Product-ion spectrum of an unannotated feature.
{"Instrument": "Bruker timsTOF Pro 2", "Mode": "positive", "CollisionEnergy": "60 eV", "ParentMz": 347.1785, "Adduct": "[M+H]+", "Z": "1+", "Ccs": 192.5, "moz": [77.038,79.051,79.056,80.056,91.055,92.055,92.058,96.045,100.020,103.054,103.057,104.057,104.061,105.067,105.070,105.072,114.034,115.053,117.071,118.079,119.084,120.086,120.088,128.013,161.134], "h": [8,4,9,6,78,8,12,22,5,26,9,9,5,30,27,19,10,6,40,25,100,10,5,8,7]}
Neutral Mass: 346.1715
Precursor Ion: C19H27N2O2S+
Fragments: 119.084 C9H11+; 117.071 C9H9+; 91.055 C7H7+
Formula: C19H26N2O2S
Rdbe: 8
Groups: amide, thioether, benzene ring
Smiles: Cc1cc(CSCC(=O)NC(C)c2ccc(CC(C)C)cc2)on1
